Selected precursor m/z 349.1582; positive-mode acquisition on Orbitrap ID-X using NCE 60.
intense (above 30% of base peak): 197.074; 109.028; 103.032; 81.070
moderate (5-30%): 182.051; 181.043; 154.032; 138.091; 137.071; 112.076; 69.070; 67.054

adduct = [M+H]+
formula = C18H24N2O3S
smiles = C(COc1ccc(OC(C)C)cc1)Sc1nc(=O)c(CC)c(C)[nH]1
